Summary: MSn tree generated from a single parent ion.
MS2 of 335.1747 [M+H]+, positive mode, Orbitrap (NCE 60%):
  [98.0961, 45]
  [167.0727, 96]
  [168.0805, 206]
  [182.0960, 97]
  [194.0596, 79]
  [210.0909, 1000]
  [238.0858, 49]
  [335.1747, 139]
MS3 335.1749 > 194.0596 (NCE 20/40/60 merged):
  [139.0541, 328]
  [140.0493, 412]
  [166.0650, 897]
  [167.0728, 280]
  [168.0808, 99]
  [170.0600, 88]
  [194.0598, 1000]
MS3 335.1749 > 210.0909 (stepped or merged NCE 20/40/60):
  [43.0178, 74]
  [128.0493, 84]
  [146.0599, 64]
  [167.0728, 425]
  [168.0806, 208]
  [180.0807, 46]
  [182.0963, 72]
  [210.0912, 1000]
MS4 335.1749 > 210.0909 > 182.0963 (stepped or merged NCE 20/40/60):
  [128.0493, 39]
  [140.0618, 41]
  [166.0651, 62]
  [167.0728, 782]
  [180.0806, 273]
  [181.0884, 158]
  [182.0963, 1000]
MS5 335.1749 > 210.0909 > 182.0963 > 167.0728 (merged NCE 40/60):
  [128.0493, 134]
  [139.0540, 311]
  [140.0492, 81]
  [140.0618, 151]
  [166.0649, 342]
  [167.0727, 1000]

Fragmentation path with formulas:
C21H23N2O2+ -(C8H15NO)-> C13H8NO+
C21H23N2O2+ -(C7H11NO)-> C14H12NO+ -(CO)-> C13H12N+ -(CH3)-> C12H9N+
Q: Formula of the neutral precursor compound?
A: C21H22N2O2
Q: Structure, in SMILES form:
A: Cc1ccc(-c2cc(C(=O)N3CCCCCC3)c3ccccc3n2)o1
